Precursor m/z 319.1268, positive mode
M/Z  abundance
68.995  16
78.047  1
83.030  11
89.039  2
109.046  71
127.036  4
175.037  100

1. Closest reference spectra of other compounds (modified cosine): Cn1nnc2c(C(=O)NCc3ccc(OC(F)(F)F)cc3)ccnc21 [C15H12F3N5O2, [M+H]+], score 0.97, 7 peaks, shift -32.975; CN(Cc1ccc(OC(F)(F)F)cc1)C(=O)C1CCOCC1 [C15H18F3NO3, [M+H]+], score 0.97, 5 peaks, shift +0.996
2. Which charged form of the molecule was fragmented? [M+H]+
3. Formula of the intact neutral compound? C14H17F3N2O3
4. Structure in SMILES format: CC1OCCN(Cc2ccc(OC(F)(F)F)cc2)C1C(N)=O
5. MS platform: Bruker timsTOF Pro 2
6. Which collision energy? 60 eV
7. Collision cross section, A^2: 168.7
